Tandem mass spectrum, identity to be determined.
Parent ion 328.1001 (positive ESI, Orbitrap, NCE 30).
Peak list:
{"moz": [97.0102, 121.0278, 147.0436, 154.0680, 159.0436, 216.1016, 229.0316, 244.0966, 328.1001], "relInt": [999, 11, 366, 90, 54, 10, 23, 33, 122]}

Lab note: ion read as [M+H]+, so M = 328.1001 - 1.0073 = 327.0928 Da.
Candidates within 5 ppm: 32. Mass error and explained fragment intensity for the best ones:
C18H17NO3S -0.3 ppm, 100%
C8H15F2N7O3S +0.9 ppm, 100%
C13H18ClN5OS +2.3 ppm, 100%
Parsimony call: C18H17NO3S (-0.3 ppm, RDBE 11) beats C8H15F2N7O3S, which covers the fragments equally but needs more heteroatom kinds.
Candidate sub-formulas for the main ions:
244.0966 C14H14NO3+, loss of C4H4S
154.0680 C8H12NS+, loss of C10H6O3
147.0436 C9H7O2+, loss of C9H11NOS
97.0102 C5H5S+, loss of C13H13NO3
Annotated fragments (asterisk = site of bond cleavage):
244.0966 *CN(CCC)C(=O)c1cc(=O)c2ccccc2o1
154.0680 *N(CCC)Cc1ccsc1
147.0436 *c1cc(=O)c2ccccc2o1
97.0102 *Cc1ccsc1
The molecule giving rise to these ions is CCCN(Cc1ccsc1)C(=O)c1cc(=O)c2ccccc2o1 (C18H17NO3S).
